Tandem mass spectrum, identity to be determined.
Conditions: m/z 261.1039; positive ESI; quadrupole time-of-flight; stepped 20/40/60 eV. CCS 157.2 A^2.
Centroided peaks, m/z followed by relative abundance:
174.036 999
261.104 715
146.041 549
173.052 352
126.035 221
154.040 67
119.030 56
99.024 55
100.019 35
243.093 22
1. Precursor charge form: [M+H]+
2. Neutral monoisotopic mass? 260.0961
3. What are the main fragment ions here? 174.036 C10H5FNO+; 173.052 C10H6FN2+; 146.041 C9H5FN+
4. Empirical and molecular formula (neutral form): C14H13FN2O2
5. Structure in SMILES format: O=C(NC1CCOC1)c1cc(F)cc2cccnc12
